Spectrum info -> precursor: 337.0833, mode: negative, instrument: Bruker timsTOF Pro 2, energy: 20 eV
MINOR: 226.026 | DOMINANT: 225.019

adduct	[M-H]-
neutral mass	338.0901
formula	C16H16F2N2O2S
precursor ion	C16H15F2N2O2S-
fragments	225.019 C11H7F2OS-
smiles	O=C(NC1CCNC1)c1ccc(-c2ccc(OC(F)F)cc2)s1
